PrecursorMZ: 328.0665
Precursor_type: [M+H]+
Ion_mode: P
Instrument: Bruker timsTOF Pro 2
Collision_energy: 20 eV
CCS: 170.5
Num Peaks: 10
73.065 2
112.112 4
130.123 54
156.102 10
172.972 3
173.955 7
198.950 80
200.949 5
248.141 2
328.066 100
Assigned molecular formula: C13H18BrN3O2. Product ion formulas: 198.950 C6H4BrN2O+, 156.102 C8H14NO2+, 130.123 C7H16NO+, 112.112 C7H14N+. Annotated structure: n1ccc(NC(=O)N2CC(C)OC(C)(C)C2)c(Br)c1.
